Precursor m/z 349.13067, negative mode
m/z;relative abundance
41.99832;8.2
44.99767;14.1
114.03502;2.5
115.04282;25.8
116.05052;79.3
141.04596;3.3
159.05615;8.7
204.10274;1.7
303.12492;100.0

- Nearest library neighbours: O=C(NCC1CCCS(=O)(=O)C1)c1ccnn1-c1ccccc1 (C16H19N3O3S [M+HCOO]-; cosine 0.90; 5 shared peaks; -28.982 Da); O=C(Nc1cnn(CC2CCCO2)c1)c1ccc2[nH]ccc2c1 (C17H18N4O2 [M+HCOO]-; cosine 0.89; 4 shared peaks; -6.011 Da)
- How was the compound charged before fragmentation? [M+HCOO]-
- Formulas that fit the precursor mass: C18H16N4O (+0.2 ppm), C10H20N6O3S (+2.3 ppm), C15H17FN4O2 (-3.6 ppm); 18 CHNOPSFCl formulas within 5 ppm
- Suggest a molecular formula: C18H16N4O
- Fragment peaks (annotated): 303.12492 C18H15N4O-, 116.05052 C8H6N-, 115.04282 C8H5N-
- Unsaturation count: 13
- Which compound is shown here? N-[(1-METHYL-1H-1,3-BENZODIAZOL-5-YL)METHYL]-1H-INDOLE-6-CARBOXAMIDE
- Any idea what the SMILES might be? c12ccc(CNC(=O)c3ccc4cc[nH]c4c3)cc1ncn2C
- Instrument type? Orbitrap ID-X, MSn scans merged into one pseudo-MS2
- Collision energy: merged NCE 15/20/40/60
